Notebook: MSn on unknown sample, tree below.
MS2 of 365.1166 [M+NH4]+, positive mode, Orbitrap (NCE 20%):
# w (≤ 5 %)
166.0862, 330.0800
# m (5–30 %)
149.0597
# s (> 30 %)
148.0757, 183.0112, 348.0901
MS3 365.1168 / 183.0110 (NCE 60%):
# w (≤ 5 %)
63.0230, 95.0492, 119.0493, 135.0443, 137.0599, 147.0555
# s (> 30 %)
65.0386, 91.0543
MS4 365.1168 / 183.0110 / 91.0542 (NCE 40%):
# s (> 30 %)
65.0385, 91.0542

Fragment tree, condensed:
C17H21N2O5S+, minus C9H14N2O2 gives C8H7O3S+, minus CO3S gives C7H7+
Formula: C17H17NO5S
Smiles: O=C(O)c1cccc(CCNS(=O)(=O)c2ccc3c(c2)CCO3)c1
